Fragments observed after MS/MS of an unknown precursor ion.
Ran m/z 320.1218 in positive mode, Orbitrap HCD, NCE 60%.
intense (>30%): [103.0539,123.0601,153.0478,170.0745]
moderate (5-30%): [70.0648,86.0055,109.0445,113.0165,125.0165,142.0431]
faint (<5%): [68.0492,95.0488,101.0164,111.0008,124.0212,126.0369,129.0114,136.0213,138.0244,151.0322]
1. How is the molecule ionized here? [M+H]+
2. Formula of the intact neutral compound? C16H18FN3OS
3. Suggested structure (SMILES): O=C(CCc1ccccc1F)NC1CCN(c2nccs2)C1
